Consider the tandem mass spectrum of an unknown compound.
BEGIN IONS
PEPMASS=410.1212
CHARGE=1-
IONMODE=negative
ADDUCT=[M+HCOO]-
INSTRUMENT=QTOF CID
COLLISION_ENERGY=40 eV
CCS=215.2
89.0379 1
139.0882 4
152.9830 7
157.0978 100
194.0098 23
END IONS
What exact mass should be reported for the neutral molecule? 365.1232
Composition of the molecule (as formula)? C17H23N3O2S2
Sum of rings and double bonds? 8
Which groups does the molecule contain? amide, thiophene, thiazole
Compound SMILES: Cc1nc(-c2ccc(CCNC(=O)CNC(=O)C(C)(C)C)s2)cs1
